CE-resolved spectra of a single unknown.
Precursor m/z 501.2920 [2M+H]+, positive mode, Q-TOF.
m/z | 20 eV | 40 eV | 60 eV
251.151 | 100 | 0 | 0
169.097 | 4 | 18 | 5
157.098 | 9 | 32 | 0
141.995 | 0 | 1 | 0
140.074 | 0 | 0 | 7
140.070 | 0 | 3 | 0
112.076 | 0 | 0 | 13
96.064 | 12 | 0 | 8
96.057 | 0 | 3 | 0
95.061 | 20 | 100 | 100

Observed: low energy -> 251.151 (C12H19N4O2+) base peak; high energy -> 95.061 (C5H7N2+) base peak.
Fragments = 251.151 C12H19N4O2+; 169.097 C8H13N2O2+; 157.098 C7H13N2O2+; 112.076 C6H10NO+; 95.061 C5H7N2+
Formula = C12H18N4O2
Smiles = Cc1n[nH]cc1CNC(=O)C1(C)CCCNC1=O
